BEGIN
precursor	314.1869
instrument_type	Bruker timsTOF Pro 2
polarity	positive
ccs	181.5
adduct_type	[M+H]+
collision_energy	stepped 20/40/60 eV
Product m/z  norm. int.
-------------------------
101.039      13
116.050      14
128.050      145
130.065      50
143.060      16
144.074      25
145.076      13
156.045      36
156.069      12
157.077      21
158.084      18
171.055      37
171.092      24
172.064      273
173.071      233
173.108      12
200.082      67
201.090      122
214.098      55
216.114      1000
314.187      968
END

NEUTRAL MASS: 313.1790
PRECURSOR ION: C18H24N3O2+
FRAGMENTS: 216.114 C12H14N3O+, 200.082 C11H10N3O+, 173.071 C10H9N2O+, 172.064 C10H8N2O+, 128.050 C9H6N+
FORMULA: C18H23N3O2
RDBE: 9
GROUPS: amide, aniline nitrogen, benzene ring, pyridine
SMILES: c1ccc2c(C(=O)NC3(C)CCOCC3)cc(N(C)C)nc2c1
NAME: 2-(dimethylamino)-N-(4-methyloxan-4-yl)quinoline-4-carboxamide
